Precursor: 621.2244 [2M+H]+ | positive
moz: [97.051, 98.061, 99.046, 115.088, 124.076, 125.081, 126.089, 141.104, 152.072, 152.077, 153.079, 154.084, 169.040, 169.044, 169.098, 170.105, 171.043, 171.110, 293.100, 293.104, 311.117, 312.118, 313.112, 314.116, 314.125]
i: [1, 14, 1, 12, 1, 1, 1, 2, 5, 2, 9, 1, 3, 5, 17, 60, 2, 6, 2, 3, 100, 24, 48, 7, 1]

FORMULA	C15H19ClN2O3
FRAGMENTS	170.105 C8H14N2O2+; 169.098 C8H13N2O2+; 152.072 C8H10NO2+; 115.088 C5H11N2O+; 98.061 C5H8NO+
SMILES	Cc1cc(Cl)ccc1OC(C)C(=O)NC1CCC(=O)NC1
INSTRUMENT	Bruker timsTOF Pro 2
COLLISION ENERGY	20/40/60 eV combined
CCS	239.9
